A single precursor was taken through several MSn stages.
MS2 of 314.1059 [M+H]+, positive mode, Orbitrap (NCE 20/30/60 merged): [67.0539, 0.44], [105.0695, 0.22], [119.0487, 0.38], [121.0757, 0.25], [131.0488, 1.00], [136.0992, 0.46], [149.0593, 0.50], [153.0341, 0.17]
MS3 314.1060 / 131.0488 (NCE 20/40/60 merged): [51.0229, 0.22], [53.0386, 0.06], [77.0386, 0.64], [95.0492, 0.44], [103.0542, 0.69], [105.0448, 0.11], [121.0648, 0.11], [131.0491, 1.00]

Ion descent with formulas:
C14H20NO5S+, minus C5H13NO4S gives C9H7O+
- Molecular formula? C14H19NO5S
- Translate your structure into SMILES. C1(CS(=O)(=O)NCCc2ccc(C(=O)O)cc2)CCCO1
